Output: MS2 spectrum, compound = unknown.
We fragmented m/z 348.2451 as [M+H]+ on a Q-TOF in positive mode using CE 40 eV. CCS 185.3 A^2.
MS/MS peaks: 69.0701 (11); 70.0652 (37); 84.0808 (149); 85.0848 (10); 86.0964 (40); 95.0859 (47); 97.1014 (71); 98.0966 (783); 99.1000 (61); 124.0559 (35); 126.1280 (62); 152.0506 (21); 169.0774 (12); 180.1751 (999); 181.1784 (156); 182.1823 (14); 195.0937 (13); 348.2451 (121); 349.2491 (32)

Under [M+H]+, neutral M equals 348.2451 - 1.0073 = 347.2378 Da.
Mass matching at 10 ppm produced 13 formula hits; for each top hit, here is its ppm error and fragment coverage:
C22H34ClN -0.4 ppm, 87%
C20H30FN3O +1.5 ppm, 89%
C13H27F2N9 +6.0 ppm, 87%
C22H34ClN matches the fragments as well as C20H30FN3O; still, the formula is C20H30FN3O (+1.5 ppm, RDBE 7).
Working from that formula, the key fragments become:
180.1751 C12H22N+, loss of C8H9FN2O
126.1280 C8H16N+, loss of C12H15FN2O
98.0966 C6H12N+, loss of C14H19FN2O
97.1014 C7H13+, loss of C13H18FN3O
95.0859 C7H11+, loss of C13H20FN3O
86.0964 C5H12N+, loss of C15H19FN2O
84.0808 C5H10N+, loss of C15H21FN2O; tetrahydropyridinium (piperidine type)
Matched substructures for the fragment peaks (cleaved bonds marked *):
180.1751 *C1CCN(CC2CCCCC2)CC1
98.0966 *CN1CCC(*)CC1
97.1014 *CC1CCCCC1
95.0859 *CC1CCCCC1
Structure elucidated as NC(=O)C(NC1CCN(CC2CCCCC2)CC1)c1ccc(F)cc1; its formula is C20H30FN3O.
